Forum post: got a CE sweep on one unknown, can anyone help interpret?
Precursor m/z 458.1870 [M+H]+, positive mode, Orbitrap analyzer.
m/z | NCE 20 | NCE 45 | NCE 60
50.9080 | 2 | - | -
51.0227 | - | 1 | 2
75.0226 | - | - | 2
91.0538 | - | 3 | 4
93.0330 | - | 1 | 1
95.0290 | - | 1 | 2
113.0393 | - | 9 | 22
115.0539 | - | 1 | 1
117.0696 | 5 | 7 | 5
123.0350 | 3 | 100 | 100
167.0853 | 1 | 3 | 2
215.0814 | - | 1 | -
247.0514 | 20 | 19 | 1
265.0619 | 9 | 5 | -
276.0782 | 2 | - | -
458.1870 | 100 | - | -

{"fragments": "247.0514 C12H8FN2O3+", "formula": "C27H24FN3O3", "smiles": "COc1cc(=O)n(-c2ccc(F)cc2)nc1C(=O)NCCC(c1ccccc1)c1ccccc1"}
